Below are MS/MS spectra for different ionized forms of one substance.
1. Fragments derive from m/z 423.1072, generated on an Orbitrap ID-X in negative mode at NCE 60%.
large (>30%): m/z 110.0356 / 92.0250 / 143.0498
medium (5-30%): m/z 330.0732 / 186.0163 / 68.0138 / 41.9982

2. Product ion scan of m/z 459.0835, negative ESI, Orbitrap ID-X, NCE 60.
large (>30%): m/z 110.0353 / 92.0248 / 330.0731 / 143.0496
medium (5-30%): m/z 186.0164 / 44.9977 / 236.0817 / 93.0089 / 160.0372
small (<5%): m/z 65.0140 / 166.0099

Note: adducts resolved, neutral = 424.1145 from 423.1072 as [M-H]-, 424.1141 from 459.0835 as [M+Cl]-.
1. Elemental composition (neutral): C22H15F3N4O2
2. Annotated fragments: from the [M+Cl]- precursor, 160.0372 C7H5F3N-, 143.0496 C10H7O-, 110.0353 C4H4N3O-, 93.0089 C4HN2O-, 92.0248 C4H2N3-
3. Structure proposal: Nc1nccc(Oc2ccc3c(C(=O)Nc4cccc(C(F)(F)F)c4)cccc3c2)n1
